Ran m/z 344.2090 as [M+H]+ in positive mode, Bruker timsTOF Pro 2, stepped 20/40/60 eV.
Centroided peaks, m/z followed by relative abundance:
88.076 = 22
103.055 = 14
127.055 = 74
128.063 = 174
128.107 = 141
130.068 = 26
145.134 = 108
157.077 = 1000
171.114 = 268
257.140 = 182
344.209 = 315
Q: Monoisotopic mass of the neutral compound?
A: 343.2008
Q: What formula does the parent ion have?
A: C18H26N5O2+
Q: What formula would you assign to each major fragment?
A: 257.140 C14H17N4O+, 171.114 C8H15N2O2+, 157.077 C10H9N2+, 145.134 C7H17N2O+, 128.107 C7H14NO+
Q: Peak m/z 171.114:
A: C8H15N2O2+
Q: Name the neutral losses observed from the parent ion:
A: C4H9NO (morpholine) to 257.140
Q: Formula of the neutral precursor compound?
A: C18H25N5O2
Q: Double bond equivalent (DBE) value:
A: 9
Q: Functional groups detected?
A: tertiary amine; urea; benzene ring; morpholine; pyrazole
Q: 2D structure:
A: c1(-c2ccn[nH]2)ccc(CNC(=O)NCC(C)N2CCOCC2)cc1
